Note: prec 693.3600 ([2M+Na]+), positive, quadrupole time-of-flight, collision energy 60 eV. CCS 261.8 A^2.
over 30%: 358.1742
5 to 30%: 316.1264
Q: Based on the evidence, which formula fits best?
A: C17H25N3O4
Q: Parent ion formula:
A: C34H50N6NaO8+
Q: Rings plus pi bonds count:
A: 7
Q: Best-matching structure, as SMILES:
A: CC(C)Oc1ccc(CNC(=O)CCC(=O)N2CCOCC2)cn1
